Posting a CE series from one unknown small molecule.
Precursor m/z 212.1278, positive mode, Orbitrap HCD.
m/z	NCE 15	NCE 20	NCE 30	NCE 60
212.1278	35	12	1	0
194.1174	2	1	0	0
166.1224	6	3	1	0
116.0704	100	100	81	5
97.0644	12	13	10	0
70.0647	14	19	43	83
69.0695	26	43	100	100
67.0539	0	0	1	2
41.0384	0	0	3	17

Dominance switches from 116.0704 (C5H10NO2+) to 69.0695 (C5H9+) across the collision energy range.
Adduct	[M+H]+
Fragments	116.0704 C5H10NO2+; 97.0644 C6H9O+; 70.0647 C4H8N+; 69.0695 C5H9+; 41.0384 C3H5+
Formula	C11H17NO3
Smiles	O=C(O)C1CCCN1C(=O)C1CCCC1
